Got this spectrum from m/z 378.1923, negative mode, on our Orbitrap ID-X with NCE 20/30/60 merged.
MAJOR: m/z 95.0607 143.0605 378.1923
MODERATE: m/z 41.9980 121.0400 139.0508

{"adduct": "[M-H]-", "candidate_formulas": "C14H30N5O5P (+3.0 ppm), C21H25N5O2 (-3.3 ppm), C12H27FN9O2P (-3.6 ppm), C13H27ClFN9O (-4.1 ppm), C13H26FN7O5 (+4.3 ppm); 23 CHNOPSFCl formulas within 5 ppm", "formula": "C21H25N5O2", "fragments": "41.9980 CNO-", "diagnostic_ions": "41.9980 = cyanate", "smiles": "c1ccc(-c2nccn2CC2CC(O)C(NC(=O)Cc3cc(C)[nH]n3)C2)cc1"}
